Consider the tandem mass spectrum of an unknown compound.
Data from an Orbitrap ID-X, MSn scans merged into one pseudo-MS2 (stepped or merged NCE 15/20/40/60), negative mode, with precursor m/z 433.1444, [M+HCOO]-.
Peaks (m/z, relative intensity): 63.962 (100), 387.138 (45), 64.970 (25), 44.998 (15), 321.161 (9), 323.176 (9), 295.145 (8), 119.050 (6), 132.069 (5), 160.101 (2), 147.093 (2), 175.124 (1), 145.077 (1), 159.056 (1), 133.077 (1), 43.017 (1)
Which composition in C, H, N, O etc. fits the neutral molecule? C20H24N2O4S. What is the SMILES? N(C(=O)CCc1ccc(OC)cc1)c1ccc(N2CCCCS2(=O)=O)cc1.
